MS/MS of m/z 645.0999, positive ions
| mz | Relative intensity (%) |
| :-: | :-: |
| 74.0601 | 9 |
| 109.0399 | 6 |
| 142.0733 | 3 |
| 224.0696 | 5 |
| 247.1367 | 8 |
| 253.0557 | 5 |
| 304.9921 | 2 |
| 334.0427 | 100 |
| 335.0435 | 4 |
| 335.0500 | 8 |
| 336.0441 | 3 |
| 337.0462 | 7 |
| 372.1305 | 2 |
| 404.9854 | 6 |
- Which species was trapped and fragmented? [2M+Na]+
- What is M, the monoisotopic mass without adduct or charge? 311.0551
- Identify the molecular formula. C10H12F3N3O3S
- Structure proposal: NC(=O)NCCNc1ccccc1S(=O)(=O)C(F)(F)F
- Compound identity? {2-[(2-trifluoromethanesulfonylphenyl)amino]ethyl}urea
- Instrument: Bruker timsTOF Pro 2
- CE: 60 eV
- CCS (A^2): 218.3
